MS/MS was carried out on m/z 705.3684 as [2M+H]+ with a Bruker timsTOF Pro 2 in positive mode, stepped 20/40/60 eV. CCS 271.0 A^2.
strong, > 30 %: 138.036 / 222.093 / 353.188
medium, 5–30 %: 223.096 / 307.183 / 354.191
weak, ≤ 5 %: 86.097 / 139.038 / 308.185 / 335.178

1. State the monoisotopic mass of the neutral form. 352.1798
2. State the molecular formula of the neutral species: C18H25FN2O4
3. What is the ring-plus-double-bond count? 7
4. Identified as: (2S,3S)-2-{[3-fluoro-4-(3-methylbutanamido)phenyl]formamido}-3-methylpentanoic acid
5. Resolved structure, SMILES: CCC(C)C(NC(=O)c1ccc(NC(=O)CC(C)C)c(F)c1)C(=O)O
